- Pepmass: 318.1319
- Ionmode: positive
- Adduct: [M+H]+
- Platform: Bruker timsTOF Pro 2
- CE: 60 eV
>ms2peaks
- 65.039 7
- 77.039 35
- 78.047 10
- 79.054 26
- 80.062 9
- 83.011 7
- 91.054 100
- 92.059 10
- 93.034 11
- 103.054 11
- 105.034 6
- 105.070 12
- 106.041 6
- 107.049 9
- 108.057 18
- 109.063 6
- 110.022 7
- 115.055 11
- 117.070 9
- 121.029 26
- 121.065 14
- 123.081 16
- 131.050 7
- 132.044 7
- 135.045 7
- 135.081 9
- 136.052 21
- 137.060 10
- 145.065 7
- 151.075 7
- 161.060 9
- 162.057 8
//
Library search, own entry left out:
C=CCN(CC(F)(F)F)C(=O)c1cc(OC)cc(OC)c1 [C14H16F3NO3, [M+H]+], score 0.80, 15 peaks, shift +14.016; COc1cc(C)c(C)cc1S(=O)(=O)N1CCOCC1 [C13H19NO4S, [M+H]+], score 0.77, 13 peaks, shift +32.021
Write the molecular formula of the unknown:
C15H18F3NO3
Ion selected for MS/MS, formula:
C15H19F3NO3+
Name:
3,5-dimethoxy-4-methyl-N-(prop-2-en-1-yl)-N-(2,2,2-trifluoroethyl)benzamide
Translate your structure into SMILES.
C=CCN(CC(F)(F)F)C(=O)c1cc(OC)c(C)c(OC)c1
